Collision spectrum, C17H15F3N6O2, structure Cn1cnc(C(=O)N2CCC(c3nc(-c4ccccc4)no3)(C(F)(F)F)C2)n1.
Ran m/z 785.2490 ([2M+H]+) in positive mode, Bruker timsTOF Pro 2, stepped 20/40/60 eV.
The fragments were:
S (over 30%): 393.128
M (5 to 30%): 110.035
W (up to 5%): 231.085
